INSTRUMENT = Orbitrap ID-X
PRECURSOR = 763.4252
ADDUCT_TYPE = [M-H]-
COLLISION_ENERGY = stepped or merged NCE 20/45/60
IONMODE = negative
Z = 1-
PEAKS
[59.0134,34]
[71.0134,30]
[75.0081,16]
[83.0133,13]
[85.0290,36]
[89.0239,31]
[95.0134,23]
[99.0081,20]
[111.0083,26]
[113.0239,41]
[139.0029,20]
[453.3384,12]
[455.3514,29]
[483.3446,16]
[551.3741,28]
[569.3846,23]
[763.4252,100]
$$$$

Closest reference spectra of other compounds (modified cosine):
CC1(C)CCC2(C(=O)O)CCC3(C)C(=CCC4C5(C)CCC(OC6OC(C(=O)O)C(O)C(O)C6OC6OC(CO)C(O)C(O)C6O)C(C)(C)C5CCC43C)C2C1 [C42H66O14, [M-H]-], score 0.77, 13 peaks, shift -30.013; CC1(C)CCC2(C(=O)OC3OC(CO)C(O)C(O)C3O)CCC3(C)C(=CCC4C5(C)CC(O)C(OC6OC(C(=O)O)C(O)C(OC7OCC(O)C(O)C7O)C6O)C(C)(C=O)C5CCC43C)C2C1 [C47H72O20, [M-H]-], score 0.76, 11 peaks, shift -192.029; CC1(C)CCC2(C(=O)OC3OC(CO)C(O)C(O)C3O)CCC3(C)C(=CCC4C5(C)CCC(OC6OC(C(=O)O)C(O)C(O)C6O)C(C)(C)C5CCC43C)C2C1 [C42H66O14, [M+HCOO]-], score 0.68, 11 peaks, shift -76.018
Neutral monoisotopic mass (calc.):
764.4347
Elemental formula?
C41H64O13
Precursor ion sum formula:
C41H63O13-
Product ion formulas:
113.0239 C5H5O3-; 85.0290 C4H5O2-; 59.0134 C2H3O2-
Biosynthetic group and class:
Terpenoids > Triterpenoids > Oleanane triterpenoids
What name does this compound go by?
Momordin Ic
What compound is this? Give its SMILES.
CC1(C)CCC2(C(=O)O)CCC3(C)C(=CCC4C5(C)CCC(OC6OC(C(=O)O)C(O)C(OC7OCC(O)C(O)C7O)C6O)C(C)(C)C5CCC43C)C2C1
Best-known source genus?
Momordica
